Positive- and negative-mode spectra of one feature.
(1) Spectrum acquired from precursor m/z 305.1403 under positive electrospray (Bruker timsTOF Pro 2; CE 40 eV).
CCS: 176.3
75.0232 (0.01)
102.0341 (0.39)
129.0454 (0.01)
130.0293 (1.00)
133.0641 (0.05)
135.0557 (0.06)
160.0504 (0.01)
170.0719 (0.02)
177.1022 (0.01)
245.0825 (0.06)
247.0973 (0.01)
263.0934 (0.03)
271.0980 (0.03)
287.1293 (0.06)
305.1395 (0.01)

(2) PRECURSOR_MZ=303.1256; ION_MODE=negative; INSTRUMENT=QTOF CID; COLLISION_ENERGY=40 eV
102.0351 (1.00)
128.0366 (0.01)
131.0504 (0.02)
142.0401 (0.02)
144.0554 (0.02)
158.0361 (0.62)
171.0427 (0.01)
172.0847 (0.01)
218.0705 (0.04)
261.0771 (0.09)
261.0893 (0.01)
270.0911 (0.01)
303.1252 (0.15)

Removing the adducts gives 304.1330 from 305.1403 as [M+H]+, 304.1329 from 303.1256 as [M-H]-.
Molecular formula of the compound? C18H16N4O. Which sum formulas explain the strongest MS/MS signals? from the [M-H]- precursor, 261.0771 C15H9N4O-; 218.0705 C14H8N3-; 158.0361 C8H4N3O-; 102.0351 C7H4N-. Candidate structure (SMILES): C(=O)(Nc1nc2ccccc2n1CCC)c1ccc(C#N)cc1.
